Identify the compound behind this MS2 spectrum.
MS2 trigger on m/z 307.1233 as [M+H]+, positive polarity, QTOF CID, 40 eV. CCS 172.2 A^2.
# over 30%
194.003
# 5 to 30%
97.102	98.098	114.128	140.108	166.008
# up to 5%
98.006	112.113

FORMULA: C14H18N4O2S
GROUPS: urea; piperidine; furan
SMILES: CC1CCN(C(=O)Nc2nnc(-c3ccco3)s2)CC1C
